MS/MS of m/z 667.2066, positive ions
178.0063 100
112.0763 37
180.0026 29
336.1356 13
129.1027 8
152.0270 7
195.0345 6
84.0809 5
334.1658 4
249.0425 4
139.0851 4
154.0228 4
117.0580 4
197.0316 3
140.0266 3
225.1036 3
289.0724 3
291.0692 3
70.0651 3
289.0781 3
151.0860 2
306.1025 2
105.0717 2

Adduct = [2M+H]+
Formula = C15H16ClN5O2
Fragments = 139.0851 C7H11N2O+; 129.1027 C6H13N2O+; 112.0763 C6H10NO+; 84.0809 C5H10N+
Diagnostic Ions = 84.0809 = tetrahydropyridinium (piperidine type)
Smiles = CC1NC(=O)CCC1NC(=O)c1cn(-c2ccccc2Cl)nn1
Instrument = Bruker timsTOF Pro 2
Collision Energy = 60 eV
Ccs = 248.3
